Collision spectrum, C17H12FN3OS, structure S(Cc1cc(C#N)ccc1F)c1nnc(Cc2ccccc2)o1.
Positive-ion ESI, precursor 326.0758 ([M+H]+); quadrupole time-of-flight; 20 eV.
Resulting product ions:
S >30%: 326.0760 134.0406. M 5-30%: 266.1098 224.0877. W <5%: 212.0880 91.0552.
Collision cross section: 176.9
